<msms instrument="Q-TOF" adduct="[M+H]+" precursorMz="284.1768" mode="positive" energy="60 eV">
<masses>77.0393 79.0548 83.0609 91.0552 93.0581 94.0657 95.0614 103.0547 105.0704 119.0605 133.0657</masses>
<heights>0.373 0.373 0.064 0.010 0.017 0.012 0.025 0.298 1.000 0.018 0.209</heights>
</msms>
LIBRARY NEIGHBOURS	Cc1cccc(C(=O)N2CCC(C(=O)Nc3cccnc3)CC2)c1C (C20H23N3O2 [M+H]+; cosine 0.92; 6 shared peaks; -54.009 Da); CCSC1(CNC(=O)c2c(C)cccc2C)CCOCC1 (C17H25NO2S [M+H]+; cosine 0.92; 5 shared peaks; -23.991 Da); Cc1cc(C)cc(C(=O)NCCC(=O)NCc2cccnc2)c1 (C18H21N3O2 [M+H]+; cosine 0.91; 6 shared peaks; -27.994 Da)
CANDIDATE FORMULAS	C16H26ClNO (-2.7 ppm), C17H21N3O (+3.7 ppm), C12H27FNO3P (-6.1 ppm); 14 CHNOPSFCl formulas within 10 ppm
FORMULA	C17H21N3O
FRAGMENTS	133.0657 C9H9O+, 105.0704 C8H9+, 103.0547 C8H7+, 83.0609 C4H7N2+, 77.0393 C6H5+
DIAGNOSTIC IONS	77.0393 = phenyl
SMILES	Cc1cc(C)cc(C(=O)N2CCCC2c2ccnn2C)c1
